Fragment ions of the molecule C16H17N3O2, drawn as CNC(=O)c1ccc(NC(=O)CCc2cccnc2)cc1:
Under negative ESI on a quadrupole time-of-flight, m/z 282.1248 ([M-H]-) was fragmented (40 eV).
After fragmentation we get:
92.051/100|117.045/2|118.029/7|132.046/2|149.072/68|180.082/4|189.067/11
